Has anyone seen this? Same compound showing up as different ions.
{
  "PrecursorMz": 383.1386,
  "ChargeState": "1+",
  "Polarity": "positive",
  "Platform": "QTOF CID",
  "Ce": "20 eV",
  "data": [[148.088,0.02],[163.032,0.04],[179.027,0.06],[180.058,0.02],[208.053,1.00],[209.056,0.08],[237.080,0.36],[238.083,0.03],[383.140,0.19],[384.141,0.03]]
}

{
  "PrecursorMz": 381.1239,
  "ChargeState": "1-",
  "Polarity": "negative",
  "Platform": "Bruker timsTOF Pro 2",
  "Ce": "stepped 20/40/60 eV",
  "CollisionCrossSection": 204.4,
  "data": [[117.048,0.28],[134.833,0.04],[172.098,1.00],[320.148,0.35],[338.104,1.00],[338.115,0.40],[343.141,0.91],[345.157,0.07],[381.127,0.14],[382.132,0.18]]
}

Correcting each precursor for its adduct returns 382.1313 from 383.1386 as [M+H]+; 382.1312 from 381.1239 as [M-H]-.
FORMULA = C19H19ClN6O
FRAGMENTS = from the [M-H]- precursor, 338.115 C18H17ClN5-, 320.148 C18H18N5O-, 172.098 C11H12N2-
NAME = (3S,4R)-4-(4-chlorophenyl)-N-[(1-phenyl-1H-1,2,3,4-tetrazol-5-yl)methyl]pyrrolidine-3-carboxamide
SMILES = O=C(NCc1nnnn1-c1ccccc1)C1CNCC1c1ccc(Cl)cc1
